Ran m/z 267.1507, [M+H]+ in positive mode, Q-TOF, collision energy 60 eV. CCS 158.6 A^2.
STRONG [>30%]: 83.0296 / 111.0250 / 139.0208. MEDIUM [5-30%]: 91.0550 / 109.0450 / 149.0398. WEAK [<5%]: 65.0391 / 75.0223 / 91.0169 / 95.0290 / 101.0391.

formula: C14H19FN2O2
groups: amide; primary amine; benzene ring; piperidine; aryl fluoride
smiles: CCOc1c(F)cccc1C(=O)N1CCCC(N)C1
